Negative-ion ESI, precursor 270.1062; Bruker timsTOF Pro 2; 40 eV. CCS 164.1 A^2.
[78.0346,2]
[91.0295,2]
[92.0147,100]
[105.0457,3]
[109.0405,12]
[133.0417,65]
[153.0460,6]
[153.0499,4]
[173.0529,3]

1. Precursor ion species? [M-H]-
2. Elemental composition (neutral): C12H15F2N3O2
3. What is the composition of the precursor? C12H14F2N3O2-
4. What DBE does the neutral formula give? 6
5. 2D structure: O=C(NCC1CC1)Nc1cccc(OCC(F)F)n1
